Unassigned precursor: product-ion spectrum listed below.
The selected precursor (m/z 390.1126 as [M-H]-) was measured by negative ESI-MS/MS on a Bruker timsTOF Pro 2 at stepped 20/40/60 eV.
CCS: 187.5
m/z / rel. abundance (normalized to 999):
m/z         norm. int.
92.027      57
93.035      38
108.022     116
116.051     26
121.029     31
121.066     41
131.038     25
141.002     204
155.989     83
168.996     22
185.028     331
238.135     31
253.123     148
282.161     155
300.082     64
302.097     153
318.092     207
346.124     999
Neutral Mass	391.1202
Precursor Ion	C18H20N3O5S-
Fragments	346.124 C17H20N3O3S-, 318.092 C15H16N3O3S-, 185.028 C8H9O3S-
Neutral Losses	CO2 (carbon dioxide) to 346.124
Formula	C18H21N3O5S
Rdbe	10
Groups	carboxylic acid; sulfonamide; benzene ring; pyrazole
Smiles	CCOc1ccc(S(=O)(=O)N2CC=C(c3ccnn3C)CC2)cc1C(=O)O
